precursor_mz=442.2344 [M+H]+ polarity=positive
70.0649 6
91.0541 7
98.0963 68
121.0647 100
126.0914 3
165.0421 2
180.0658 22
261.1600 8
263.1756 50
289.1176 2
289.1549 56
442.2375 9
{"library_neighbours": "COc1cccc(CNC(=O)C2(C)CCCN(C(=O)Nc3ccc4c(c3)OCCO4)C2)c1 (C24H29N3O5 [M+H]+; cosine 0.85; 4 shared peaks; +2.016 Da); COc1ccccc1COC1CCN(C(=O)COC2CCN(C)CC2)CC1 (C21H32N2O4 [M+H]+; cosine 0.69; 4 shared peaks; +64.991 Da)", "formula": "C24H31N3O5", "precursor_ion": "C24H32N3O5+", "diagnostic_ions": "91.0541 = benzyl/tropylium", "smiles": "c1(OC)cc(NC(=O)N2CCCC(C)(C(=O)NCc3cccc(OC)c3)C2)cc(OC)c1", "name": "N1-(3,5-DIMETHOXYPHENYL)-N3-[(3-METHOXYPHENYL)METHYL]-3-METHYLPIPERIDINE-1,3-DICARBOXAMIDE", "instrument": "Orbitrap ID-X", "collision_energy": "merged NCE 20/30/60"}
